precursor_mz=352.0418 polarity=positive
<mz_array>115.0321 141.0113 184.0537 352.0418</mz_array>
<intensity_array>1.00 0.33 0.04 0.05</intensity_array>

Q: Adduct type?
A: [M+H]+
Q: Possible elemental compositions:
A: C14H13N3O4S2 (-0.6 ppm), C16H12Cl2FN3O (+1.1 ppm), C14H8ClF2N5O2 (+3.0 ppm), C8H10ClF4N5O4 (-3.5 ppm), C14H7F6NO3 (+4.3 ppm); 58 CHNOPSFCl formulas within 5 ppm
Q: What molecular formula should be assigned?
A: C14H13N3O4S2
Q: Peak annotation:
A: 184.0537 C7H10N3OS+; 141.0113 C5H5N2OS+; 115.0321 C4H7N2S+
Q: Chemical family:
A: Organoheterocyclic compounds / Benzothiazines
Q: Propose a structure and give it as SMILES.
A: Cc1cnc(NC(=O)C2=C(O)c3ccccc3S(=O)(=O)N2C)s1
Q: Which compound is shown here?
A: meloxicam
Q: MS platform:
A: Orbitrap ID-X
Q: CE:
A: NCE 20
